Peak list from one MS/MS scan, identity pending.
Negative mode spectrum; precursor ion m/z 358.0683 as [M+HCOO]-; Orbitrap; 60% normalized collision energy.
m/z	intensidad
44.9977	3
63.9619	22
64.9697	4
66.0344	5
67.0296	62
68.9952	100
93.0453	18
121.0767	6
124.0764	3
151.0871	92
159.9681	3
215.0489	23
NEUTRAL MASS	313.0708
PRECURSOR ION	C11H15F3N3O5S-
FRAGMENTS	151.0871 C8H11N2O-, 93.0453 C5H5N2-, 68.9952 CF3-, 67.0296 C3H3N2-, 63.9619 O2S-
FORMULA	C10H14F3N3O3S
RDBE	4
GROUPS	sulfonamide, pyrazole, trifluoromethyl
SMILES	O=S(=O)(NCC(F)(F)F)c1cnn(C2CCOCC2)c1
